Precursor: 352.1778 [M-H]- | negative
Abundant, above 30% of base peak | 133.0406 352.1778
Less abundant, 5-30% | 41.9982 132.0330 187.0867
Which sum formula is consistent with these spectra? C19H23N5O2. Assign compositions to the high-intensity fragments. 133.0406 C7H5N2O-; 132.0330 C7H4N2O-; 41.9982 CNO-. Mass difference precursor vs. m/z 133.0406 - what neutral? C12H17N3O. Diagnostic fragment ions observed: 41.9982 = cyanate. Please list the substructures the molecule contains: amide, benzene ring, piperidine, imidazole, pyrazole. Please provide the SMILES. CCn1nc(C)cc1C(=O)N1CCC(n2c(=O)[nH]c3ccccc32)CC1. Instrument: Orbitrap ID-X. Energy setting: merged NCE 20/45/60.
